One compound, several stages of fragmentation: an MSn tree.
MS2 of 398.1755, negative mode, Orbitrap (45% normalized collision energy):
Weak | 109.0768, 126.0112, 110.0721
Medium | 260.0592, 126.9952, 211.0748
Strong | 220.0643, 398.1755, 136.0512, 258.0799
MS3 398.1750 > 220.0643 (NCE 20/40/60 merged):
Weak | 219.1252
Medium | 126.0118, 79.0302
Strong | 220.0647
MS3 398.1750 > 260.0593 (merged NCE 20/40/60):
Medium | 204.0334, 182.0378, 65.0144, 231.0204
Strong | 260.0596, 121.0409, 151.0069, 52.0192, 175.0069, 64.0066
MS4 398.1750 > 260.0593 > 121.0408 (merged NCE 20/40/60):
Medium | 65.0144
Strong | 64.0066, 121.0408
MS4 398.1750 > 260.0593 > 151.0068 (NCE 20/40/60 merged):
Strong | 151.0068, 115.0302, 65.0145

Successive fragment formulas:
C21H25ClN5O- -(C10H14N2O)-> C11H11ClN3-
C21H25ClN5O- -(C8H14N2)-> C13H11ClN3O- -(C7H6ClN)-> C6H5N2O-
adduct: [M-H]-
formula: C21H26ClN5O
smiles: Cc1nn(-c2ccc(Cl)cc2)c(NC(=O)C(C)Cc2c(C)nn(C)c2C)c1C
name: N-[1-(4-chlorophenyl)-3,4-dimethyl-1H-pyrazol-5-yl]-2-methyl-3-(1,3,5-trimethyl-1H-pyrazol-4-yl)propanamide
